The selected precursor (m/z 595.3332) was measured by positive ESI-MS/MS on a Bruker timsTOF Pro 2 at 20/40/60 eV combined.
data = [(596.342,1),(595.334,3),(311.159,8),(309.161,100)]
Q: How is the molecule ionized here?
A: [2M+Na]+
Q: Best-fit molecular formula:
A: C14H26N2O2S
Q: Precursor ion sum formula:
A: C28H52N4NaO4S2+
Q: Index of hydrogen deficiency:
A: 3
